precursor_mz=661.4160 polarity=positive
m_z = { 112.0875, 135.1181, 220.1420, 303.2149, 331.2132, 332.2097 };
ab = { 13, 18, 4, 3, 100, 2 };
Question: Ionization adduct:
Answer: [2M+H]+
Question: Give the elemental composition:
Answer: C18H26N4O2
Question: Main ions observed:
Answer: 331.2132 C18H27N4O2+; 135.1181 C10H15+; 112.0875 C5H10N3+
Question: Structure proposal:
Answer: Cc1n[nH]c(C)c1NC(=O)CNC(=O)C12CC3CC(CC(C3)C1)C2
Question: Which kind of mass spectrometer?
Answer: Bruker timsTOF Pro 2
Question: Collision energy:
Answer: stepped 20/40/60 eV
Question: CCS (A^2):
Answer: 268.2
